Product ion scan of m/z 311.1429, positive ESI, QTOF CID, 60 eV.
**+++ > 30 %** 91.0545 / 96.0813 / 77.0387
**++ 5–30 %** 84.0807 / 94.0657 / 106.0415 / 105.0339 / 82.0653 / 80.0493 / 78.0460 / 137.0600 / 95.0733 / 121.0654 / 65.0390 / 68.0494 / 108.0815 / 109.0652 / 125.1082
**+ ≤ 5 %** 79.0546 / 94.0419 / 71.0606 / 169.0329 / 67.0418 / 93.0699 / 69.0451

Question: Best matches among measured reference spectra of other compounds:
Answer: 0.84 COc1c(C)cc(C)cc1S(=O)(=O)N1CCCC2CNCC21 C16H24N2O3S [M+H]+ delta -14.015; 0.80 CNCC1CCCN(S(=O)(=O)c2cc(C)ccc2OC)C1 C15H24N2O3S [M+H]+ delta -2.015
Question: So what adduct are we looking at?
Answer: [M+H]+
Question: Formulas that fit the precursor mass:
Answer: C15H22N2O3S (+1.6 ppm), C12H23FN2O4S (-2.0 ppm), C10H17F3N6O2 (-2.9 ppm), C16H23O4P (+7.2 ppm); 37 CHNOPSFCl formulas within 10 ppm
Question: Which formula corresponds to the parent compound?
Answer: C15H22N2O3S
Question: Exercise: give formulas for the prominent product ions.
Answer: 96.0813 C6H10N+; 91.0545 C7H7+; 77.0387 C6H5+
Question: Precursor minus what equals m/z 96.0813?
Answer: C9H13NO3S
Question: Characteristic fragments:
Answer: 84.0807 = tetrahydropyridinium (piperidine type); 77.0387 = phenyl
Question: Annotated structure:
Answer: COc1ccc(S(=O)(=O)N2CCCC3CNCC32)cc1C
Question: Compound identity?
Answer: (4aS,7aS)-1-(4-methoxy-3-methylbenzenesulfonyl)-octahydro-1H-pyrrolo[3,4-b]pyridine
